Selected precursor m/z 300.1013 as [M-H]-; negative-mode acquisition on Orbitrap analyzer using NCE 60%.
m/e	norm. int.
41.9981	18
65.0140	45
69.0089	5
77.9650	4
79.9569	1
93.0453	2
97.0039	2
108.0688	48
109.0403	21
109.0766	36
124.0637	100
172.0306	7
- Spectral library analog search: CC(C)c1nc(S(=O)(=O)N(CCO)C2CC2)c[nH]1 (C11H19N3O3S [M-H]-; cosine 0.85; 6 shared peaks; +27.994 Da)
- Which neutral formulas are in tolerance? C13H20NO5P (+2.2 ppm), C12H22ClF2NOS (+2.3 ppm), C18H14F3N (+2.5 ppm), C12H19N3O4S (-3.5 ppm), C10H13F2N7O2 (-4.3 ppm); 21 CHNOPSFCl formulas within 5 ppm
- Molecular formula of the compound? C12H19N3O4S
- Functional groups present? carboxylic acid; sulfonamide; imidazole
- Compound: 3-[N-cyclopropyl-2-(propan-2-yl)-1H-imidazole-4-sulfonamido]propanoic acid
- Connectivity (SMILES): c1(C(C)C)ncc(S(=O)(=O)N(CCC(=O)O)C2CC2)[nH]1
